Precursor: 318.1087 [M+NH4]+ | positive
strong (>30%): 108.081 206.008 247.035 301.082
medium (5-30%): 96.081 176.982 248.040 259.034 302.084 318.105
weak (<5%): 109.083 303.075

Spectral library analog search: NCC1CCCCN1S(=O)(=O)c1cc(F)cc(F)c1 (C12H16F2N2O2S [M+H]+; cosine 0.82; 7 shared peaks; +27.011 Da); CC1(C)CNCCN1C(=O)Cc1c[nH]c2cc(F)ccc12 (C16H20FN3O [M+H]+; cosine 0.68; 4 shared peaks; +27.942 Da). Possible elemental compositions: C7H13F5N2O5 (+1.4 ppm), C13H14F2N2O2S (+1.6 ppm), C10H13ClN6O3 (+3.7 ppm), C10H13ClF4N4 (-5.4 ppm), C10H18FO7P (-8.5 ppm); 53 CHNOPSFCl formulas within 10 ppm. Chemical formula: C13H14F2N2O2S. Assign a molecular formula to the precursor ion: C13H18F2N3O2S+. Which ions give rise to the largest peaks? 301.082 C13H15F2N2O2S+, 247.035 C9H9F2N2O2S+, 206.008 C7H6F2NO2S+, 108.081 C7H10N+, 96.081 C6H10N+. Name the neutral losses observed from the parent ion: H3N (ammonia from the adduct) to 301.082. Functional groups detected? nitrile, sulfonamide, benzene ring, aryl fluoride. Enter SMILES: N#CCCN(CC1CC1)S(=O)(=O)c1cccc(F)c1F. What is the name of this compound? N-(2-cyanoethyl)-N-(cyclopropylmethyl)-2,3-difluorobenzene-1-sulfonamide. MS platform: Bruker timsTOF Pro 2. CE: 20 eV. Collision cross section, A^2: 168.0.
